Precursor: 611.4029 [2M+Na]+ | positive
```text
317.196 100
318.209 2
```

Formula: C15H26N4O2
Instrument: Bruker timsTOF Pro 2
Collision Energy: 20 eV
Ccs: 256.9
